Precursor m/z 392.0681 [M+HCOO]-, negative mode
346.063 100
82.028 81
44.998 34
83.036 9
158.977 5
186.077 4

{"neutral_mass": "347.0705", "candidate_formulas": "C16H15Cl2N5 (-1.6 ppm), C14H19ClFN3S2 (+1.7 ppm), C13H18ClN3O4S (-2.2 ppm), C10H18FNO9S (+3.6 ppm); 54 CHNOPSFCl formulas within 5 ppm", "formula": "C16H15Cl2N5", "precursor_ion": "C17H16Cl2N5O2-", "fragments": "346.063 C16H14Cl2N5-, 83.036 C2H3N4-, 82.028 C2H2N4-", "neutral_losses": "CH2O2 (formic acid from the adduct) to 346.063", "smiles": "Clc1cccc(Cl)c1CNc1ccc(CNc2ncn[nH]2)cc1", "name": "N-{4-[(2,6-dichlorobenzyl)amino]benzyl}-1H-1,2,4-triazol-5-amine", "instrument": "Orbitrap ID-X", "collision_energy": "NCE 15/20/60 merged"}
